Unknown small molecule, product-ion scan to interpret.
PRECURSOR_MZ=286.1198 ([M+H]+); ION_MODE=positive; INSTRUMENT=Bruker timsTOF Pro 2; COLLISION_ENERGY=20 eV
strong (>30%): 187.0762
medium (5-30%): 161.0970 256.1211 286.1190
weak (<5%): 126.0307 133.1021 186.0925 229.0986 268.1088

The [M+H]+ assignment implies a neutral mass of 286.1198 - 1.0073 = 285.1125 Da.
We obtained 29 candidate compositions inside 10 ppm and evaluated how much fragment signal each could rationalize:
C8H21ClN5O2P +1.3 ppm, 100%
C15H15N3O3 +4.1 ppm, 100%
C10H16ClN7O +7.1 ppm, 100%
C9H16N7O2P +7.8 ppm, 100%
Tied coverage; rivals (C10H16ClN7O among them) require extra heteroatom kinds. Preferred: C15H15N3O3, +4.1 ppm, RDBE 10.
Fragment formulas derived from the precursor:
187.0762 C12H11O2+, loss of C3H5N3O
161.0970 C11H13O+, loss of C4H3N3O2
126.0307 C4H4N3O2+, loss of C11H12O
Q: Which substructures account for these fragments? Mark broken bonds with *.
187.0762 *C(=O)c1oc2cc(C)c(C)cc2c1C
161.0970 *c1oc2cc(C)c(C)cc2c1C
126.0307 *C(=O)Nc1nonc1C
Output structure Cc1cc2oc(C(=O)Nc3nonc3C)c(C)c2cc1C, formula C15H15N3O3.
